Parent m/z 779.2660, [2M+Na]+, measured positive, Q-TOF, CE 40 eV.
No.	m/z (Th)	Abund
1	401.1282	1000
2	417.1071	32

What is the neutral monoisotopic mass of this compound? 378.1380
Anyone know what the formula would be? C22H19FN2O3
